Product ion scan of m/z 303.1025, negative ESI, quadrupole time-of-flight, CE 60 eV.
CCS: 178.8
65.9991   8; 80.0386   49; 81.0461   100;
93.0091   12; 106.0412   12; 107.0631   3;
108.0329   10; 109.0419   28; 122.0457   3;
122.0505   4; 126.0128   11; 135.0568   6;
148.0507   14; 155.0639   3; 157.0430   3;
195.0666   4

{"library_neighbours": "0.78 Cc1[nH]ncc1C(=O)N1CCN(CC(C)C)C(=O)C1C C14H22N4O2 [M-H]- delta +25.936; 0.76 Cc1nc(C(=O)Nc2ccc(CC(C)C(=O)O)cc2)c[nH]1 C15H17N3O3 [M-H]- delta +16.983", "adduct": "[M-H]-", "neutral_mass": "304.1091", "formula": "C15H17ClN4O", "smiles": "Cc1[nH]ncc1C(=O)N1CCN(c2cccc(Cl)c2)CC1", "name": "1-(3-chlorophenyl)-4-(5-methyl-1H-pyrazole-4-carbonyl)piperazine"}
